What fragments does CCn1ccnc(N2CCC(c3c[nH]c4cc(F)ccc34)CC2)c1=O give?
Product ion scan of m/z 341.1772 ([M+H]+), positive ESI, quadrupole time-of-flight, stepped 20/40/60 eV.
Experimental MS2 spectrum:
mz,intensity,formula
69.0455,3,C3H5N2+
97.0403,10,C4H5N2O+
124.0513,20,C5H6N3O+
125.0715,5,C6H9N2O+
140.0824,2,C6H10N3O+
147.0607,5,C10H8F+
148.0576,3,C9H7FN+
150.0666,10,C7H8N3O+
152.0824,63,C7H10N3O+
161.0684,2,
162.0682,2,C8H8N3O+
174.0721,8,C11H9FN+
178.0980,18,C9H12N3O+
186.0719,2,C12H9FN+
202.1032,3,C13H13FN+
206.1294,36,C11H16N3O+
341.1787,100,C19H22FN4O+
